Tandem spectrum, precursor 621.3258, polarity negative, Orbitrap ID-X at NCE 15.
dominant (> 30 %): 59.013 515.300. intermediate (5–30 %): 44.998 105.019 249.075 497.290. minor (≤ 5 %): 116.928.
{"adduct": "[M+HCOO]-", "formula": "C32H48O9", "smiles": "O(C)C1CC(OC2CCC3(C)C(CCC4C3CCC3(C)C(C5=CC(=O)OC5)C(OC(C)=O)CC43O)C2)OC(C)C1O"}
